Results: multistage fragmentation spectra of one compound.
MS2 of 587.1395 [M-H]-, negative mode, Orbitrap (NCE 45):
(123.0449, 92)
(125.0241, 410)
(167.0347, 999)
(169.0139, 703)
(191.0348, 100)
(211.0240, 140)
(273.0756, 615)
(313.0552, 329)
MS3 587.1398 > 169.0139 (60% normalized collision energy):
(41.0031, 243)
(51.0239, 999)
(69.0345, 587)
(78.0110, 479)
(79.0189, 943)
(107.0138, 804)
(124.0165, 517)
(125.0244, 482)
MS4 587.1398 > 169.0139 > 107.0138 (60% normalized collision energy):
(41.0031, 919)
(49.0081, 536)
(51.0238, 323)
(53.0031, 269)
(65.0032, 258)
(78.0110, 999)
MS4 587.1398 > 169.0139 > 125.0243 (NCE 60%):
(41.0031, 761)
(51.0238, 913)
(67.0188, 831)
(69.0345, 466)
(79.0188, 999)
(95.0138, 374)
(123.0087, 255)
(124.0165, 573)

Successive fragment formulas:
C28H27O14- -(C21H22O9)-> C7H5O5- -(CH2O3)-> C6H3O2-
C28H27O14- -(C21H22O9)-> C7H5O5- -(CO2)-> C6H5O3-
- What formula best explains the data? C28H28O14
- What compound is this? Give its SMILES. c1(C(=O)CCc2ccc(O)cc2)c(O)cc(OC2OC(COC(=O)c3cc(O)c(O)c(O)c3)C(O)C(O)C2O)cc1O
